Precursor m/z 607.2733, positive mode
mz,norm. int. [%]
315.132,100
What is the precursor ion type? [2M+Na]+
Determine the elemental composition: C15H20N2O4
Label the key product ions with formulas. 315.132 C15H20N2NaO4+
MS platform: Bruker timsTOF Pro 2
Which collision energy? 20 eV
Collision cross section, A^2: 234.3
